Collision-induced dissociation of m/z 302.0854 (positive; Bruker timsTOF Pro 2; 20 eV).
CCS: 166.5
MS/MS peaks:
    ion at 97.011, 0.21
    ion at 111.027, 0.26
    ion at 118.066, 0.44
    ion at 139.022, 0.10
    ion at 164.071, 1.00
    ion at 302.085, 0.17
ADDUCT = [M+H]+
FORMULA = C16H15NO3S
SMILES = c1cccc2c1C(C(=O)O)CN2C(=O)CCc1ccsc1
NAME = 1-[3-(thiophen-3-yl)propanoyl]-2,3-dihydro-1H-indole-3-carboxylic acid
